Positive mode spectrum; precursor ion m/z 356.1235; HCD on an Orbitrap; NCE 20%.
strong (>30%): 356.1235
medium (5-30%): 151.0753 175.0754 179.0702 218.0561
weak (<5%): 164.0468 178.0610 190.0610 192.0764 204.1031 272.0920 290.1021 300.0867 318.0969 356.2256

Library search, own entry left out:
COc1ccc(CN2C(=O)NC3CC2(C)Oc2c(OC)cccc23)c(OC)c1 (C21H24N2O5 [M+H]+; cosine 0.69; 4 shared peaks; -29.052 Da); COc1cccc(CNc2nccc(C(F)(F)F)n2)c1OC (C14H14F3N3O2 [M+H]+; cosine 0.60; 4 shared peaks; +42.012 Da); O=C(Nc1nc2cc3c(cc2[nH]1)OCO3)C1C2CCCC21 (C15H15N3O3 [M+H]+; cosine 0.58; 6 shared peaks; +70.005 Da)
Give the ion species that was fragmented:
[M+H]+
Formulas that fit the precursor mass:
C16H19F2N3O2S (-1.1 ppm), C11H20ClF2N7S (+1.3 ppm), C18H17N3O5 (-1.7 ppm), C9H19F2N9S2 (-3.0 ppm), C11H17N9O3S (-3.6 ppm); 42 CHNOPSFCl formulas within 5 ppm
What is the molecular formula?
C18H17N3O5
Label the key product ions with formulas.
218.0561 C10H8N3O3+, 179.0702 C10H11O3+, 164.0468 C9H8O3+, 151.0753 C9H11O2+
What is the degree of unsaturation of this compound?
12
Putative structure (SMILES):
COc1ccc(OC)c(C(=O)Cn2cccc(-c3nc(C)no3)c2=O)c1
